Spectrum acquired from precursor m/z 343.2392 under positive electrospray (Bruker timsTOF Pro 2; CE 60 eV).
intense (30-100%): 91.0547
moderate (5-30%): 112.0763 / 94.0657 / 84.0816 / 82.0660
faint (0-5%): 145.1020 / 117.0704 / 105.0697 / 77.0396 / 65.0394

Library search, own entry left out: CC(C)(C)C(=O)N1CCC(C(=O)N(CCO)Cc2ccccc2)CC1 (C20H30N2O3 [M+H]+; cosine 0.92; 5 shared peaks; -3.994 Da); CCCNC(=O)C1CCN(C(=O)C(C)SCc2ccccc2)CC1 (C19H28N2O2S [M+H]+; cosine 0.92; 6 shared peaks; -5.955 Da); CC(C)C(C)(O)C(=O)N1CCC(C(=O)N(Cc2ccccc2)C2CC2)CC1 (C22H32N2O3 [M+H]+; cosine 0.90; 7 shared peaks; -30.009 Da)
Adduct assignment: [M+H]+
What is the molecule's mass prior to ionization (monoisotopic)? 342.2307
Formula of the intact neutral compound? C21H30N2O2
Fragment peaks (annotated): 112.0763 C6H10NO+; 91.0547 C7H7+; 84.0816 C5H10N+
Is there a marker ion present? 91.0547 = benzyl/tropylium; 84.0816 = tetrahydropyridinium (piperidine type); 77.0396 = phenyl
Connectivity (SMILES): C=C(C)CN(Cc1ccccc1)C(=O)C1CCN(C(=O)C(C)C)CC1
